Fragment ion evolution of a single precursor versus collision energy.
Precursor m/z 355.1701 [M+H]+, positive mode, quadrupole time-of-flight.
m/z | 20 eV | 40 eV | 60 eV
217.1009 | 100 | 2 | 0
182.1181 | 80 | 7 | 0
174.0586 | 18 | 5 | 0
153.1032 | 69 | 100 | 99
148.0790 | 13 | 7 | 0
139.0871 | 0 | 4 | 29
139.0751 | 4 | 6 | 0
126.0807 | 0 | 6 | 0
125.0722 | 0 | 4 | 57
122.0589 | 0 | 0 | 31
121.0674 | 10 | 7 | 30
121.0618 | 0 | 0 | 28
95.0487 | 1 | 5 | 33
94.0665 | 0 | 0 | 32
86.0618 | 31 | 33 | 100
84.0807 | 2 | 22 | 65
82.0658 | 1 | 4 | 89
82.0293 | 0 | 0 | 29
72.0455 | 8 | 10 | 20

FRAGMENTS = 182.1181 C10H16NO2+; 174.0586 C7H12NO2S+; 153.1032 C8H13N2O+; 148.0790 C6H14NOS+; 139.0871 C7H11N2O+; 125.0722 C6H9N2O+; 122.0589 C7H8NO+; 95.0487 C6H7O+
FORMULA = C17H26N2O4S
SMILES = CCc1ccc(C2COCCN2C(=O)NCC2(S(C)=O)CCC2)o1
